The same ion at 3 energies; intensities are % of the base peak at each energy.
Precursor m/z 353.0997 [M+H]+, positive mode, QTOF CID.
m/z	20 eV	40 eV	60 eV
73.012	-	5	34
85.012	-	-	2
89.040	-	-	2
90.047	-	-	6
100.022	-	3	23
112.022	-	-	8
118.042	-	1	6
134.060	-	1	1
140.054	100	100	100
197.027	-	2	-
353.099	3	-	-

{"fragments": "140.054 C7H10NS+, 100.022 C4H6NS+", "formula": "C16H20N2O3S2", "smiles": "Cc1cnc(C(C)(C)NC(=O)c2cccc(CS(C)(=O)=O)c2)s1"}
